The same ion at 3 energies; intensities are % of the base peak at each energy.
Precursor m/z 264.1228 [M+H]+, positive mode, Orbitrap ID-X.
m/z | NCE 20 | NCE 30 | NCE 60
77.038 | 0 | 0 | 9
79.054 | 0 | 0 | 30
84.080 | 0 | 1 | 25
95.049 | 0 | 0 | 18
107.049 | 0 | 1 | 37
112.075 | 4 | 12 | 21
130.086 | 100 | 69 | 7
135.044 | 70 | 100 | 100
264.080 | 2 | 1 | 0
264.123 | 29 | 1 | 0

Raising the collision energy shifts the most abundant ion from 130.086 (C6H12NO2+) to 135.044 (C8H7O2+).
Identify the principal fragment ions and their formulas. 135.044 C8H7O2+; 130.086 C6H12NO2+; 112.075 C6H10NO+; 107.049 C7H7O+; 95.049 C6H7O+; 84.080 C5H10N+; 79.054 C6H7+. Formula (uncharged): C14H17NO4. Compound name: 1-(2-hydroxy-5-methylbenzoyl)piperidine-4-carboxylic acid. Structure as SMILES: N1(C(=O)c2cc(C)ccc2O)CCC(C(=O)O)CC1.
